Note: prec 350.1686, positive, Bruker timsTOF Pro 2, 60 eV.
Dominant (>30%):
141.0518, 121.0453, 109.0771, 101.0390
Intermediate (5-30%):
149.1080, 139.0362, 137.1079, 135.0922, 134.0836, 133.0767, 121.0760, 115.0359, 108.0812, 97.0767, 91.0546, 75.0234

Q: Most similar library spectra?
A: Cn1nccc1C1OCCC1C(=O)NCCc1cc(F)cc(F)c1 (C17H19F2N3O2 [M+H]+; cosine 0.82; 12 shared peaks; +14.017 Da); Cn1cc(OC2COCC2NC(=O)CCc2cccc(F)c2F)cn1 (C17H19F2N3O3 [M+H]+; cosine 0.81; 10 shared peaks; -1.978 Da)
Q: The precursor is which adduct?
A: [M+H]+
Q: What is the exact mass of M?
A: 349.1602
Q: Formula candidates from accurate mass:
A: C18H24FN3OS (-3.1 ppm), C18H21F2N3O2 (+3.3 ppm), C14H27ClF3NO3 (-5.2 ppm), C13H21F6N3O (+7.0 ppm); 50 CHNOPSFCl formulas within 10 ppm
Q: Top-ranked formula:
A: C18H21F2N3O2
Q: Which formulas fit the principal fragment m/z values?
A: 141.0518 C8H7F2+; 135.0922 C8H11N2+; 121.0453 C8H6F+; 101.0390 C8H5+; 91.0546 C7H7+
Q: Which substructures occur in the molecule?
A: amide, benzene ring, pyrazole, aryl fluoride
Q: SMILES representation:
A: Cc1c(C2OCCC2C(=O)NCCc2ccc(F)c(F)c2)cnn1C
